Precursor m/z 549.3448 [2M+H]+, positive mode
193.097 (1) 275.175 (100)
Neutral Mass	274.1681
Formula	C16H22N2O2
Fragments	275.175 C16H23N2O2+
Smiles	CC(=O)Nc1ccc(CC(=O)NC2CCCCC2)cc1
Instrument	Bruker timsTOF Pro 2
Collision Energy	20 eV
Ccs	242.2
